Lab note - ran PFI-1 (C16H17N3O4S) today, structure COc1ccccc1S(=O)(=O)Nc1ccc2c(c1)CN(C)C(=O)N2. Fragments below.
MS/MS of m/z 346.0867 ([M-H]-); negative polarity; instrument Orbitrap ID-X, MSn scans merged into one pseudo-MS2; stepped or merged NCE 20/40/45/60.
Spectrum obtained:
41.998 3 CNO-
119.061 5 C7H7N2-
148.064 2 C8H8N2O-
175.075 6 C9H9N3O-
176.083 19 C9H10N3O-
182.061 4
189.054 2
209.072 23
266.093 31
267.100 16
330.054 8 C15H12N3O4S-
346.085 100 C16H16N3O4S-
